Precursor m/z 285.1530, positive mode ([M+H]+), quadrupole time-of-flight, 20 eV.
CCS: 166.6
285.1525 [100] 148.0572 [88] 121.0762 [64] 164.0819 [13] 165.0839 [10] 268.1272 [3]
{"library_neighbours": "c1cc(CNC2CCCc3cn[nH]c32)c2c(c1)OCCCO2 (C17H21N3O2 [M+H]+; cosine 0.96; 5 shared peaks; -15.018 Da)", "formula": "C13H18F2N4O", "precursor_ion": "C13H19F2N4O+", "smiles": "O=C(NC1CCc2[nH]ncc2C1)N1CCCC1C(F)F"}
